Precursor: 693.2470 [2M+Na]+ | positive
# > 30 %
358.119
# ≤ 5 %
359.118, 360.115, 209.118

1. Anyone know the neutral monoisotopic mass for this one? 335.1279
2. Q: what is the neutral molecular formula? C14H20F3N3OS
3. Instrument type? Bruker timsTOF Pro 2
4. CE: 20 eV
5. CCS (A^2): 251.3
